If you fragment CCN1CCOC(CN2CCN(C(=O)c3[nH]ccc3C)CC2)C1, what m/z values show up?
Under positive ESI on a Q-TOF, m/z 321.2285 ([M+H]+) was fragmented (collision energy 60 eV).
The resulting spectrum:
<pre>
(70.065 40%) [C4H8N+]
(72.081 16%) [C4H10N+]
(80.050 22%) [C5H6N+]
(84.081 45%) [C5H10N+]
(86.096 93%) [C5H12N+]
(99.092 81%) [C5H11N2+]
(100.076 18%) [C5H10NO+]
(102.091 49%) [C5H12NO+]
(108.045 73%) [C6H6NO+]
(122.024 19%)
(128.107 100%) [C7H14NO+]
</pre>
Collision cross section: 178.2
